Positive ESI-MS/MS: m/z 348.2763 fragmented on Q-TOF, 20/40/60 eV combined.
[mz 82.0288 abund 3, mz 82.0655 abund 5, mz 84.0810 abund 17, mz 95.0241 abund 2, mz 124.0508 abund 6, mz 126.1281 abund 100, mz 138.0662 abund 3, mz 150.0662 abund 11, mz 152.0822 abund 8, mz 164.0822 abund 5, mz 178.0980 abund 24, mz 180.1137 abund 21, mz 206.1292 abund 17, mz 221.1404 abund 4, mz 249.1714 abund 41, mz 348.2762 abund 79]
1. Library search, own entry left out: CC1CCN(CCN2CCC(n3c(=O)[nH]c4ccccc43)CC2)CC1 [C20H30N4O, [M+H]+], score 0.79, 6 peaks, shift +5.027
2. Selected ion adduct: [M+H]+
3. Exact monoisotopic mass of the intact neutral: 347.2685
4. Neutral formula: C19H33N5O
5. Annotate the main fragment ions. 249.1714 C13H21N4O+; 180.1137 C9H14N3O+; 178.0980 C9H12N3O+; 126.1281 C8H16N+; 84.0810 C5H10N+
6. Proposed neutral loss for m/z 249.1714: C6H13N
7. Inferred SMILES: CCOc1ccnc(N2CCCN(CCN3CCC(C)CC3)CC2)n1
8. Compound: 1-(4-ethoxypyrimidin-2-yl)-4-[2-(4-methylpiperidin-1-yl)ethyl]-1,4-diazepane
